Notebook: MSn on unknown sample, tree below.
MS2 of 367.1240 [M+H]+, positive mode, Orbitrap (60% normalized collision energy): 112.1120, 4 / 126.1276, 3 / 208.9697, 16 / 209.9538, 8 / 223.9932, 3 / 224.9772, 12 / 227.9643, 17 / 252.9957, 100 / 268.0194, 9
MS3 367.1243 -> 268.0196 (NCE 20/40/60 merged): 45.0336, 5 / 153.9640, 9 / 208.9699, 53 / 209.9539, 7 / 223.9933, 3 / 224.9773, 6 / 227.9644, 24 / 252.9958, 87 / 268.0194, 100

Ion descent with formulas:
C18H24ClN2O2S+ -(C6H13N)-> C12H11ClNO2S+
{"formula": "C18H23ClN2O2S", "name": "6-chloro-3-methoxy-N-[2-(2-methylpiperidin-1-yl)ethyl]-1-benzothiophene-2-carboxamide", "smiles": "c1cc(Cl)cc2sc(C(=O)NCCN3CCCCC3C)c(OC)c12"}
